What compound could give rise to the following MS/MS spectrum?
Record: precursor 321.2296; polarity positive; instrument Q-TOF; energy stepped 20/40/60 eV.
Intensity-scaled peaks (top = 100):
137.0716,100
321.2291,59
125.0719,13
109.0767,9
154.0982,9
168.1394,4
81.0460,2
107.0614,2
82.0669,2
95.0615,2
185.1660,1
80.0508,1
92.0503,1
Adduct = [M+H]+
Formula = C17H28N4O2
Smiles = c1nc2n(c1CNC(=O)C(CN)C1CCCCCC1)CCOC2
